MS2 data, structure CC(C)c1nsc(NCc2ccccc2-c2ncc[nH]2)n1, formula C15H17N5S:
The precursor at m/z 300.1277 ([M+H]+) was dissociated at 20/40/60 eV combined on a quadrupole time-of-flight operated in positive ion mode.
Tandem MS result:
89.039 0.02; 103.055 0.04;
116.050 0.16; 130.065 0.11;
155.061 0.02; 156.069 0.19;
157.077 1.00; 172.087 0.08;
214.044 0.04; 300.128 0.27
Ion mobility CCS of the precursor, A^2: 168.0
